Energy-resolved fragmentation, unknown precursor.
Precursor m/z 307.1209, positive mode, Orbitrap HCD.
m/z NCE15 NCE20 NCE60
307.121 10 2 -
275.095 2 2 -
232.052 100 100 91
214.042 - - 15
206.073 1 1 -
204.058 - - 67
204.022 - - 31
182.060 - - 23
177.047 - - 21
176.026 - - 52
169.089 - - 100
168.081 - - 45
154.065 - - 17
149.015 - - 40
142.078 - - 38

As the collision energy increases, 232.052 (C13H11ClNO+) gives way to 169.089 (C12H11N+) as the dominant ion.
Adduct: [M+H]+
Fragments: 232.052 C13H11ClNO+, 214.042 C13H9ClN+, 204.058 C12H11ClN+, 204.022 C11H7ClNO+, 182.060 C12H8NO+, 176.026 C10H7ClN+, 169.089 C12H11N+, 168.081 C12H10N+
Formula: C16H19ClN2O2
Smiles: CCn1cc(-c2ccc(Cl)cc2)cc1C(=O)NCCOC
